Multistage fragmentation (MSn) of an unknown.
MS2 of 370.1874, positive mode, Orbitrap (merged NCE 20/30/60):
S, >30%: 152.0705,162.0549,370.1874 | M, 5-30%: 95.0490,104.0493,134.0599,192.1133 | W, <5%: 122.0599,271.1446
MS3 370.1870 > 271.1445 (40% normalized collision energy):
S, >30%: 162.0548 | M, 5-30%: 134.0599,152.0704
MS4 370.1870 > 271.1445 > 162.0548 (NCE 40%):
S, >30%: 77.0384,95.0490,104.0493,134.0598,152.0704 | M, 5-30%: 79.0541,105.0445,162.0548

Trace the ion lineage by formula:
C19H24N5O3+ -(C3H5N3O)-> C16H19N2O2+ -(C7H11N)-> C9H8NO2+
Q: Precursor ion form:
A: [M+H]+
Q: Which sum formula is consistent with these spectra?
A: C19H23N5O3
Q: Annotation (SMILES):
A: Cn1c(C2C(C3CC3)CCN2C(=O)c2cnc3c(c2)CCOC3)n[nH]c1=O
